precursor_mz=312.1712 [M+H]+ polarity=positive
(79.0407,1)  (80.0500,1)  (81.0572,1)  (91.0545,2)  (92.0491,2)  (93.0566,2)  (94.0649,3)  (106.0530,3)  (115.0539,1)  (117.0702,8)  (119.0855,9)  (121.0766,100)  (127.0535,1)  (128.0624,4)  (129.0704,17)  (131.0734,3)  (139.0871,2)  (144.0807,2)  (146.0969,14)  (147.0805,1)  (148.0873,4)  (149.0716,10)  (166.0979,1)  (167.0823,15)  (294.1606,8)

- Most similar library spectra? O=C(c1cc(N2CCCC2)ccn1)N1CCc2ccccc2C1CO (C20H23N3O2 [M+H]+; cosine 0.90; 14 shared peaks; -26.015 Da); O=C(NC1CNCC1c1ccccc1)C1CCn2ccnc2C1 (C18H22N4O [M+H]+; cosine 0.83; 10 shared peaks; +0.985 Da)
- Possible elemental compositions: C10H23ClFN7O (+0.8 ppm), C18H21N3O2 (+1.8 ppm), C15H22FN3O3 (-1.9 ppm); 26 CHNOPSFCl formulas within 10 ppm
- what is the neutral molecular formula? C18H21N3O2
- Parent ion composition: C18H22N3O2+
- Are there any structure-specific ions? 91.0545 = benzyl/tropylium
- Which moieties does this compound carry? amide; alcohol; benzene ring; pyridine
- 2D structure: CN(C)c1ccnc(C(=O)N2CCc3ccccc3C2CO)c1
- Instrument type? Bruker timsTOF Pro 2
- Energy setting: 40 eV
- Collision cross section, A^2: 175.1
